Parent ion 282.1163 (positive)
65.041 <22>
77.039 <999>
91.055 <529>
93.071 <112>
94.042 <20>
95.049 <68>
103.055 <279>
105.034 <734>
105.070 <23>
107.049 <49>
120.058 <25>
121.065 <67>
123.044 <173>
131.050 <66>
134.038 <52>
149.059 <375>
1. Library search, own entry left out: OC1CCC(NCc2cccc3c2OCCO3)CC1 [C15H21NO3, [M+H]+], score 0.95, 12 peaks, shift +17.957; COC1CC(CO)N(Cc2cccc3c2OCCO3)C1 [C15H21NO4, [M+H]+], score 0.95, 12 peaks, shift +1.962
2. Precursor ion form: [M+H]+
3. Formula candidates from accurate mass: C14H19NO3S (+1.6 ppm), C15H12FN5 (+4.8 ppm), C7H16FN7O2S (+7.1 ppm); 19 CHNOPSFCl formulas within 10 ppm
4. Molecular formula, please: C14H19NO3S
5. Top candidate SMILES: CC(C)NC(=O)CSCc1cccc2c1OCCO2
6. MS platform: Bruker timsTOF Pro 2
7. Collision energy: 60 eV
8. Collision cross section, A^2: 234.0
